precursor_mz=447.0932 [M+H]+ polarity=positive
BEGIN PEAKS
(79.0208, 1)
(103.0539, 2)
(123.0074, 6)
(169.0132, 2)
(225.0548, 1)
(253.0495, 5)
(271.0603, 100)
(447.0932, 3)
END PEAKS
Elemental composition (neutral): C21H18O11. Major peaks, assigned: 271.0603 C15H11O5+, 253.0495 C15H9O4+, 123.0074 C6H3O3+. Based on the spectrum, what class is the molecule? Flavonoids / Flavonoid glycosides. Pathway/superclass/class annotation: Shikimates and Phenylpropanoids > Flavonoids > Flavones. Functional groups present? carboxylic acid, phenol, alcohol, glycoside, benzene ring. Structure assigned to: Baicalin. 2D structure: O=C(O)C1OC(Oc2cc3oc(-c4ccccc4)cc(=O)c3c(O)c2O)C(O)C(O)C1O. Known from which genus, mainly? Scutellaria. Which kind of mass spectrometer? Orbitrap ID-X. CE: NCE 20/30/60 merged.
